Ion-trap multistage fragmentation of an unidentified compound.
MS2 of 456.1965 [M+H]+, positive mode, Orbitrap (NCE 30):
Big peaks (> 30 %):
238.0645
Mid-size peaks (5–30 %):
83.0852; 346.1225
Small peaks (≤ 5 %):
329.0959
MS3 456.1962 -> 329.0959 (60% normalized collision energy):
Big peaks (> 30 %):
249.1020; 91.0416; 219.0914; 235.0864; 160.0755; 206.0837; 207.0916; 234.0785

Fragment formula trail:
C24H30N3O4S+ -(C7H13NO)-> C17H17N2O3S+
Candidate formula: C24H29N3O4S
Which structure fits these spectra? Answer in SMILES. COc1ccc(C2CC(c3cccc(NS(C)(=O)=O)c3)=NN2C(=O)C2CCCCC2)cc1
